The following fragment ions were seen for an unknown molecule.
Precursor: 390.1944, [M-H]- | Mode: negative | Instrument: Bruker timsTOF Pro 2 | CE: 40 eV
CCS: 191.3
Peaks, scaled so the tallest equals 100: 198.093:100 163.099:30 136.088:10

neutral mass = 391.2008
precursor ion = C22H24N5O2-
fragments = 198.093 C13H12NO-; 163.099 C8H11N4-; 136.088 C7H10N3-
formula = C22H25N5O2
rdbe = 13
groups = amide; tertiary amine; benzene ring; piperidine
smiles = C1C(c2nnc[nH]2)CCCN1CC(=O)Nc1ccccc1Oc1ccc(C)cc1
name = N-[2-(4-methylphenoxy)phenyl]-2-[3-(4H-1,2,4-triazol-3-yl)piperidin-1-yl]acetamide
